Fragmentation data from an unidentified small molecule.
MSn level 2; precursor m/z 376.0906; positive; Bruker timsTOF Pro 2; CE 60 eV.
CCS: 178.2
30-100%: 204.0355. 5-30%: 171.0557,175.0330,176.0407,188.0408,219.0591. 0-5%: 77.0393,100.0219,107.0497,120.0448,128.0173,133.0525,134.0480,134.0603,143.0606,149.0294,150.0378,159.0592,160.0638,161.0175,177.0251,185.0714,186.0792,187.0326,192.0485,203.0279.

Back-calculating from [M+H]+, 376.0906 - 1.0073 yields a neutral mass of 375.0833 Da.
Mass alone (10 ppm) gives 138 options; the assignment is C16H17N5O2S2, error +2.6 ppm, RDBE 11.
Consistent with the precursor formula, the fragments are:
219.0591 C11H11N2OS+, loss of C5H7N3OS
188.0408 C10H8N2S+, loss of C6H10N3O2S
176.0407 C9H8N2S+, loss of C7H10N3O2S
175.0330 C9H7N2S+, loss of C7H11N3O2S
100.0219 C4H6NS+, loss of C12H12N4O2S
All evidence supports C16H17N5O2S2 with the connectivity c1cccc(OC)c1N(C(C)=O)c1nc(CSc2nncn2C)cs1.
